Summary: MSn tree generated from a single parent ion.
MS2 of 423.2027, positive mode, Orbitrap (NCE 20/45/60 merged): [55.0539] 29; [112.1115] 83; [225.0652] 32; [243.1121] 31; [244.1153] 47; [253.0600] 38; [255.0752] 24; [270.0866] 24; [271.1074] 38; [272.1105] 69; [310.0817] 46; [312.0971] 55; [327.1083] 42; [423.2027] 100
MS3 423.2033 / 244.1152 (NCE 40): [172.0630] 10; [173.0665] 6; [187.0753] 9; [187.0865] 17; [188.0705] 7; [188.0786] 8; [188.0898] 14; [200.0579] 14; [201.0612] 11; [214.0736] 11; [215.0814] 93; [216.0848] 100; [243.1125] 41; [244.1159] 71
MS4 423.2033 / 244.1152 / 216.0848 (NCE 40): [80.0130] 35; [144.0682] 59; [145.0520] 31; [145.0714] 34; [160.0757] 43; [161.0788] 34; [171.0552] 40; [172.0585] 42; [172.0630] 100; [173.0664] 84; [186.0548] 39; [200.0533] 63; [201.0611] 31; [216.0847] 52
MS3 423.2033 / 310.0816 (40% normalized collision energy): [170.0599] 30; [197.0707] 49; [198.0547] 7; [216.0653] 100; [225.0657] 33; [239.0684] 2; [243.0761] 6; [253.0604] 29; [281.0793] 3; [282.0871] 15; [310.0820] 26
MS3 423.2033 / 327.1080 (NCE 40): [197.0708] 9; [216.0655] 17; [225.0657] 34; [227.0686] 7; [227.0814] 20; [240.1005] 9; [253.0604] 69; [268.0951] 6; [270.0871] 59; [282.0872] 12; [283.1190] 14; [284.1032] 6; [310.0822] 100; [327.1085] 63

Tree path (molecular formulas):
C23H27N4O4+, minus C7H15N gives C16H12N3O4+
C23H27N4O4+, minus C7H12 gives C16H15N4O4+
PRECURSOR_TYPE: [M+H]+
Proposed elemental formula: C23H26N4O4
Structure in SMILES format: COc1ccc(-n2c(=O)n(C)c(=O)c3cc(C(=O)NC4CCCCCC4)cnc32)cc1
Substance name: N-CYCLOHEPTYL-1-(4-METHOXYPHENYL)-3-METHYL-2,4-DIOXO-1H,2H,3H,4H-PYRIDO[2,3-D]PYRIMIDINE-6-CARBOXAMIDE
